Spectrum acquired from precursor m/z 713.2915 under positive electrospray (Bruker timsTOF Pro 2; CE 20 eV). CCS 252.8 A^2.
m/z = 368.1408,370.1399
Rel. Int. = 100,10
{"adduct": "[2M+Na]+", "formula": "C18H23N3O2S"}
